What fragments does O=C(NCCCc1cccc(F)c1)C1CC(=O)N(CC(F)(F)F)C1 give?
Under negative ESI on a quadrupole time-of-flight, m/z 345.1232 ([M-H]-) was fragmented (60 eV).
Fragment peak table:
++ (5 to 30%)	70.030 [C3H4NO-]; 75.999 [C2F2N-]; 82.030 [C4H4NO-]; 158.061 [C10H8NO-]; 206.097
+++ (over 30%)	98.025 [C4H4NO2-]; 103.995 [C3F2NO-]; 109.046 [C7H6F-]
CCS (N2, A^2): 180.4
